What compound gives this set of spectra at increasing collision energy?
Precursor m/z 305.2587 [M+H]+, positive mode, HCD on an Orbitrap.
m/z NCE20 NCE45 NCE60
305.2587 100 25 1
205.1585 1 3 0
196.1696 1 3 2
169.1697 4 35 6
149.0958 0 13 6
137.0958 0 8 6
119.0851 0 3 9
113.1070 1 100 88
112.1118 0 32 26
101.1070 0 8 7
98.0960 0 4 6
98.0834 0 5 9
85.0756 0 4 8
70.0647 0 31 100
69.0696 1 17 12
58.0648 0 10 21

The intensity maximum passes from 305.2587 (C19H33N2O+) at low energy to 70.0647 (C4H8N+) at high energy.
1. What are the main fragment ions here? 169.1697 C10H21N2+, 149.0958 C10H13O+, 113.1070 C6H13N2+, 112.1118 C7H14N+, 70.0647 C4H8N+, 69.0696 C5H9+, 58.0648 C3H8N+
2. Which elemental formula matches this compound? C19H32N2O
3. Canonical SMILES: Cc1ccc(C)c(OCCCCCN2CCN(C)CC2)c1C
